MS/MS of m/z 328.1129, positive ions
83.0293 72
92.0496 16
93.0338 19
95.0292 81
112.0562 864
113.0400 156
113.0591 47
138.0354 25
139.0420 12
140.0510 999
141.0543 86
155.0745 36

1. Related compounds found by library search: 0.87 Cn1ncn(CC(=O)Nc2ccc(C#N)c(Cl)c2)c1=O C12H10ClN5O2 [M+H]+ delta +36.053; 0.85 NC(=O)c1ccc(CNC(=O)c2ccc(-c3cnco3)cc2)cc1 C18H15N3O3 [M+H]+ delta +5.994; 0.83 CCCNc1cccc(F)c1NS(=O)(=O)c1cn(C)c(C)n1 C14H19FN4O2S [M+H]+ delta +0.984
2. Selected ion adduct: [M+H]+
3. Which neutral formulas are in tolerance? C12H12F3N7O (+0.2 ppm), C14H18FN3O3S (+1.0 ppm), C12H20F3N3S2 (+1.7 ppm), C10H18FN3O8 (-6.6 ppm), C7H18F4N5O3P (-8.3 ppm); 56 CHNOPSFCl formulas within 10 ppm
4. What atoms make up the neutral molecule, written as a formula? C14H18FN3O3S
5. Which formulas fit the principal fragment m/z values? 140.0510 C7H7FNO+, 113.0400 C6H6FO+, 112.0562 C6H7FN+, 95.0292 C6H4F+, 83.0293 C5H4F+
6. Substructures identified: methoxy; aniline nitrogen; sulfonamide; benzene ring; imidazole; aryl fluoride
7. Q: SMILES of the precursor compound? COc1cc(F)ccc1N(C)S(=O)(=O)c1cn(C(C)C)cn1
8. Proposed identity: N-(4-fluoro-2-methoxyphenyl)-N-methyl-1-(propan-2-yl)-1H-imidazole-4-sulfonamide
9. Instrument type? Bruker timsTOF Pro 2
10. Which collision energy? 60 eV
11. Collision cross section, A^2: 172.9
